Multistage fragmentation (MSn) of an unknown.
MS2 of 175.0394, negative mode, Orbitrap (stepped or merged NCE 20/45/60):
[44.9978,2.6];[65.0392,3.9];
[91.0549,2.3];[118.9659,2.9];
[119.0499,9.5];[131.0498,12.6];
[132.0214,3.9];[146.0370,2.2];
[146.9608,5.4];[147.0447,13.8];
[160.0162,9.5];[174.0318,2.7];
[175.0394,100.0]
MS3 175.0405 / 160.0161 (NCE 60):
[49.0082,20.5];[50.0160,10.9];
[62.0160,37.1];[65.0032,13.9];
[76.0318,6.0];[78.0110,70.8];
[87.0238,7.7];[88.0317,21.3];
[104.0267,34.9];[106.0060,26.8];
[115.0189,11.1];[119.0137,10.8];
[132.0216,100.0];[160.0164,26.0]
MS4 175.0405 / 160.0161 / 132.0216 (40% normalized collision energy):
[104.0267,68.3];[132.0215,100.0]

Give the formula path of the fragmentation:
C10H7O3-, minus CH3 gives C9H4O3-, minus CO gives C8H4O2-
1. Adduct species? [M-H]-
2. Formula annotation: C10H8O3
3. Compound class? Coumarins and derivatives / Hydroxycoumarins
4. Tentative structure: Cc1cc(=O)oc2ccc(O)cc12
5. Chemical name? 6-Hydroxy-4-methylcoumarin
